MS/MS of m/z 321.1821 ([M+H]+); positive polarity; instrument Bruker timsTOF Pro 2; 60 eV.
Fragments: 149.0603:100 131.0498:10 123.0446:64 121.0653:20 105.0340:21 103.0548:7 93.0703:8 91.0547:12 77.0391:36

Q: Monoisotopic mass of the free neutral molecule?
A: 320.1736
Q: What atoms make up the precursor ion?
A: C17H25N2O4+
Q: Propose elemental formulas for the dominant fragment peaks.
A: 149.0603 C9H9O2+; 131.0498 C9H7O+; 123.0446 C7H7O2+; 121.0653 C8H9O+; 105.0340 C7H5O+; 93.0703 C7H9+; 91.0547 C7H7+; 77.0391 C6H5+
Q: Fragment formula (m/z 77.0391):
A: C6H5+
Q: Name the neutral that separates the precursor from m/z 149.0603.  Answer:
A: C8H16N2O2
Q: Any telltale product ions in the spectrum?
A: 91.0547 = benzyl/tropylium, 77.0391 = phenyl
Q: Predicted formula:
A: C17H24N2O4
Q: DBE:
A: 7
Q: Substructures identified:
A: amide; methoxy; tertiary amine; benzene ring; pyrrolidine
Q: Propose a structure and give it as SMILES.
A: CNC(=O)C1(COC)CCCN1Cc1ccc2c(c1)OCCO2
